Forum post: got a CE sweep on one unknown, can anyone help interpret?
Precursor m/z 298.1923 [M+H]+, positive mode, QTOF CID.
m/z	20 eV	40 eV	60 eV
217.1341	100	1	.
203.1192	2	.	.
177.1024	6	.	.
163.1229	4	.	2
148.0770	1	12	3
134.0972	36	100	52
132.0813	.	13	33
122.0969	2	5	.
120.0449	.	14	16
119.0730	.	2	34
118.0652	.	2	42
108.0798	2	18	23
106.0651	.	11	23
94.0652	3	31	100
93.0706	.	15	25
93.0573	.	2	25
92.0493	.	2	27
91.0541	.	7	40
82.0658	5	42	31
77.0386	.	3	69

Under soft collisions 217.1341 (C13H17N2O+) leads; under hard collisions 94.0652 (C6H8N+) leads.
1. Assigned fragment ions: 217.1341 C13H17N2O+; 148.0770 C9H10NO+; 134.0972 C9H12N+; 132.0813 C9H10N+; 120.0449 C7H6NO+; 119.0730 C8H9N+; 118.0652 C8H8N+; 108.0798 C7H10N+
2. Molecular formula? C18H23N3O
3. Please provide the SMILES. Cn1cccc1C1CCCN1CCC(=O)Nc1ccccc1
